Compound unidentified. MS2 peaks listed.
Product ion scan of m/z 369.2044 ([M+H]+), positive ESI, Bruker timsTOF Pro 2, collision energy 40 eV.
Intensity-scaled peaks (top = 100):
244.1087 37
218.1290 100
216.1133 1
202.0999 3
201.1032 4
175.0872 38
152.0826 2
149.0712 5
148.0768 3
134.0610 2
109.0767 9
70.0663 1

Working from [M+H]+: M = 369.2044 - 1.0073 = 368.1971 Da.
Filtering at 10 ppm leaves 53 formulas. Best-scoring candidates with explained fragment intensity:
C16H25FN6O3 -0.3 ppm, 100%
C19H24N6O2 +2.9 ppm, 100%
C14H25ClN10 +5.2 ppm, 100%
Fragments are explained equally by C19H24N6O2 and C14H25ClN10; identified formula C19H24N6O2 (+2.9 ppm, RDBE 11).
Going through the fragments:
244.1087 C13H14N3O2+, loss of C6H11N3
218.1290 C12H16N3O+, loss of C7H9N3O
175.0872 C10H11N2O+, loss of C9H14N4O
149.0712 C8H9N2O+, loss of C11H16N4O
109.0767 C6H9N2+, loss of C13H16N4O2
Here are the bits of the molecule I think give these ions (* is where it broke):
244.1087 *C(=O)N1CCN(c2nc3cc(C)ccc3o2)CC1
218.1290 *N1CCN(c2nc3cc(C)ccc3o2)CC1
149.0712 *N(*)c1nc2cc(C)ccc2o1
109.0767 *CCc1cnn(C)c1
With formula C19H24N6O2, the structure that explains the spectrum is Cc1ccc2oc(N3CCN(C(=O)NCCc4cnn(C)c4)CC3)nc2c1.
